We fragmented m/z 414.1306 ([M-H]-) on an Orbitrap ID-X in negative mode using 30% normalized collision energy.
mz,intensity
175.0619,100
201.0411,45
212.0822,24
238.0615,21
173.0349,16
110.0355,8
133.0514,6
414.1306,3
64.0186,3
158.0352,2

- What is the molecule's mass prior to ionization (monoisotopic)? 415.1393
- Which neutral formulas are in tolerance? C10H25ClF3N7O3S (-0.3 ppm), C20H27ClFNO3S (-1.3 ppm), C21H17N7O3 (-3.4 ppm), C14H22F4N5O3P (-4.2 ppm), C9H22F5N9S2 (+4.6 ppm); 80 CHNOPSFCl formulas within 5 ppm
- Top-ranked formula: C21H17N7O3
- Annotate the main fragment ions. 238.0615 C13H8N3O2-, 212.0822 C12H10N3O-, 201.0411 C9H5N4O2-, 175.0619 C8H7N4O-, 133.0514 C6H5N4-
- Assigned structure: Cc1c(C(=O)Nc2cccc(C(=O)Nc3ccncc3)c2)cnn1-c1ccc(=O)[nH]n1
